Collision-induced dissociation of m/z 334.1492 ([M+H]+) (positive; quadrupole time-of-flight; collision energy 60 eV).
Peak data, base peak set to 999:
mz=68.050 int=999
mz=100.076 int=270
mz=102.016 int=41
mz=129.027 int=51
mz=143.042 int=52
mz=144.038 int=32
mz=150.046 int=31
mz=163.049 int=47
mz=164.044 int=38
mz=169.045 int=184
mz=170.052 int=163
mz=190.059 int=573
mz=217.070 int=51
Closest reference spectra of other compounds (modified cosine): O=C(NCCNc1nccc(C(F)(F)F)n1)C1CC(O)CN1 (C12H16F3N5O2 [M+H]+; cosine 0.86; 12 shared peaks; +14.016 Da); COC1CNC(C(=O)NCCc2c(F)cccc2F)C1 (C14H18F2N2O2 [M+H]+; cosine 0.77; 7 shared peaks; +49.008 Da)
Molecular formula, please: C13H18F3N5O2
SMILES: COC1CNC(C(=O)NCCNc2nccc(C(F)(F)F)n2)C1
